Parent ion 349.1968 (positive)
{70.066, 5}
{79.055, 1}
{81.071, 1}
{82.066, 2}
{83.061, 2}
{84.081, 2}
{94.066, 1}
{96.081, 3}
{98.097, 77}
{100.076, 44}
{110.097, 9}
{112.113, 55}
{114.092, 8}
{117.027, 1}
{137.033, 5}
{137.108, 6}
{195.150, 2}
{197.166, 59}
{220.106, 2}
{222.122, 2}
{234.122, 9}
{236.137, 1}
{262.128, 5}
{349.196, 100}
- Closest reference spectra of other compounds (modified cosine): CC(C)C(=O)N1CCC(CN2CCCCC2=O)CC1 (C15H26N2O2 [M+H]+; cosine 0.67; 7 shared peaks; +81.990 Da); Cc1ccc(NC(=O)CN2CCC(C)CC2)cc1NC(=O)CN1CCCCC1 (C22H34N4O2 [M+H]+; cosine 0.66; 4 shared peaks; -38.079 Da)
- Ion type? [M+H]+
- Possible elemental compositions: C21H26F2O2 (-1.6 ppm), C14H23F3N6O (+2.8 ppm), C15H29ClN4O3 (-9.5 ppm); 38 CHNOPSFCl formulas within 10 ppm
- Candidate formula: C14H23F3N6O
- Assigned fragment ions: 197.166 C11H21N2O+, 112.113 C7H14N+, 110.097 C7H12N+, 100.076 C5H10NO+, 98.097 C6H12N+
- Can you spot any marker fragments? 100.076 = methylene-morpholinium; 84.081 = tetrahydropyridinium (piperidine type)
- Structure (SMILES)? FC(F)(F)Cn1nnnc1CN1CCCCC1CN1CCOCC1
- MS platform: Bruker timsTOF Pro 2
- Which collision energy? stepped 20/40/60 eV
- CCS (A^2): 173.9
